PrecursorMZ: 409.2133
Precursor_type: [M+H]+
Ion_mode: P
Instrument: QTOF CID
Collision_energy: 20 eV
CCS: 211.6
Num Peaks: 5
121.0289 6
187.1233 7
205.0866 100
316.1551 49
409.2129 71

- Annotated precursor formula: C24H29N2O4+
- Provide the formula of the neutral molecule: C24H28N2O4
- In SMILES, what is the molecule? O=C(Nc1ccccc1)C1CCN(C(=O)c2ccc(OCC3CCCO3)cc2)CC1
